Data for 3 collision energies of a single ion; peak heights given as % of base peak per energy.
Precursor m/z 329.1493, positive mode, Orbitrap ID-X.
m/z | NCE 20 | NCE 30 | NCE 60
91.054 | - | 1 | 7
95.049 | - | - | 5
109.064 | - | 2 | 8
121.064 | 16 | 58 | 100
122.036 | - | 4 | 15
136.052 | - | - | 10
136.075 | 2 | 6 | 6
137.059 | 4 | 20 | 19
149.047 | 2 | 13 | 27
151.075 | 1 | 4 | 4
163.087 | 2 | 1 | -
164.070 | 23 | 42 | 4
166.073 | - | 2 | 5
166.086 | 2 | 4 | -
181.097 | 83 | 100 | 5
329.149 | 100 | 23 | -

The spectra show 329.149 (C18H21N2O4+) as the strongest signal at low energy, with 121.064 (C8H9O+) taking its place at high energy.
{"adduct": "[M+H]+", "fragments": "181.097 C9H13N2O2+, 164.070 C9H10NO2+, 149.047 C8H7NO2+, 137.059 C8H9O2+, 122.036 C7H6O2+, 121.064 C8H9O+", "formula": "C18H20N2O4", "smiles": "COc1ccc(CC(=O)NN=Cc2cccc(OC)c2OC)cc1", "name": "N'-(2,3-dimethoxybenzylidene)-2-(4-methoxyphenyl)acetohydrazide"}
